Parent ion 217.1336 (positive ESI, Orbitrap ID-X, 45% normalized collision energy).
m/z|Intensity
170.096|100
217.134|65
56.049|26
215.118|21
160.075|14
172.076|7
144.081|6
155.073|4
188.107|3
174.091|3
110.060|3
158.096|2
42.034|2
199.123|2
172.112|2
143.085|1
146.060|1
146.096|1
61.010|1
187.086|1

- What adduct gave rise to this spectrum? [M+H]+
- Exact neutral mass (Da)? 216.1263
- Elemental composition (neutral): C13H16N2O
- functional_groups: lactam; secondary amine; benzene ring; piperidine
- Putative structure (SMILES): Cc1ccc2c(c1)C1(CCNCC1)C(=O)N2
- Identity: 5-Methylspiro[indoline-3,4'-piperidin]-2-one
